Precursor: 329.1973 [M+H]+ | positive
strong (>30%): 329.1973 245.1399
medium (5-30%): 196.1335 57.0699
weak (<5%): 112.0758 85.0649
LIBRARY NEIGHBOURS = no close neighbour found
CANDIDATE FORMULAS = C18H24N4O2 (+0.3 ppm), C11H24N10S (-1.8 ppm), C10H28N6O4S (+2.3 ppm), C13H27F3N4S (-2.5 ppm); 16 CHNOPSFCl formulas within 5 ppm
FORMULA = C18H24N4O2
PRECURSOR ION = C18H25N4O2+
FRAGMENTS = 245.1399 C13H17N4O+; 196.1335 C11H18NO2+; 57.0699 C4H9+
DIAGNOSTIC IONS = 57.0699 = butyl cation
SMILES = CCC(C)C(=O)N1CCCC(C(=O)NCc2ccnc(C#N)c2)C1
INSTRUMENT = Orbitrap ID-X
COLLISION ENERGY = NCE 15%
